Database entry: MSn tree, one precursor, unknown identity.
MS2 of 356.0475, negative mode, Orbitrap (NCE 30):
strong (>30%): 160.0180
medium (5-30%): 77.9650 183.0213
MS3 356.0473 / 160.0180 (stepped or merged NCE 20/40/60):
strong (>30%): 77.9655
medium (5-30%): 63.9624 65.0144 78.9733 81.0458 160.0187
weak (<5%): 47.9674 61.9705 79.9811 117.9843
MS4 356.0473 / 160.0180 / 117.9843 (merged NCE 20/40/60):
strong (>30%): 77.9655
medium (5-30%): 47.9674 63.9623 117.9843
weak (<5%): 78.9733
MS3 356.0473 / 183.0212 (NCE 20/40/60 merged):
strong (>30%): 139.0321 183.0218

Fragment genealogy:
C14H15ClN3O4S-, minus C10H9ClO2 gives C4H6N3O2S-, minus C2H4N gives C2H2N2O2S-
C14H15ClN3O4S-, minus C5H7N3O2S gives C9H8ClO2-
Question: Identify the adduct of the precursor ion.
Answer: [M-H]-
Question: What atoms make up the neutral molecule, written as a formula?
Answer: C14H16ClN3O4S
Question: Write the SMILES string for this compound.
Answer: Cn1cc(S(=O)(=O)NCC(Cc2cccc(Cl)c2)C(=O)O)cn1
